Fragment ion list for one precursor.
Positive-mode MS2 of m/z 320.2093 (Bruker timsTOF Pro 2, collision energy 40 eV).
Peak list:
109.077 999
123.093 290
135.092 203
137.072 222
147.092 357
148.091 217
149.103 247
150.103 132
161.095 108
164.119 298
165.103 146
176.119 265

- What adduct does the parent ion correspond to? [M+H]+
- What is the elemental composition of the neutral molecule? C16H25N5O2
- Annotated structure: CCCCc1noc(CNC2CCOC2c2cnn(C)c2C)n1
